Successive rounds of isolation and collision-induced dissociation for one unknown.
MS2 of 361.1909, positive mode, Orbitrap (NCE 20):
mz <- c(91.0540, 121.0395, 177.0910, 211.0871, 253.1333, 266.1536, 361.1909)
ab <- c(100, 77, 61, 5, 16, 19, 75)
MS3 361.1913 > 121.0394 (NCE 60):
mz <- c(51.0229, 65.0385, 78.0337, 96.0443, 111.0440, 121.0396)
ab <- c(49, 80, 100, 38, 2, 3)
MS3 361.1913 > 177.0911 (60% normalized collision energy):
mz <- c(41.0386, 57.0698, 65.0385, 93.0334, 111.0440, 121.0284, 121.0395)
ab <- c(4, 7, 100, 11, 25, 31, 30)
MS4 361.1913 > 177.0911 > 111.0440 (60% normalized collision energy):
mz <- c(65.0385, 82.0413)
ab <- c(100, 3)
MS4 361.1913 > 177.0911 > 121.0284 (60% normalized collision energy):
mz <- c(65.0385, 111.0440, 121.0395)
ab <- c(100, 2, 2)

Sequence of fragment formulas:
C23H25N2O2+ -(C17H20O)-> C6H5N2O+
C23H25N2O2+ -(C12H12N2)-> C11H13O2+ -(C4H8)-> C7H5O2+
Identify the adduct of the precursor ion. [M+H]+. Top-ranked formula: C23H24N2O2. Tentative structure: CC(C)COc1ccc(C(=O)N(Cc2ccccc2)c2ccccn2)cc1. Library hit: N-benzyl-4-(2-methylpropoxy)-N-(pyridin-2-yl)benzamide.
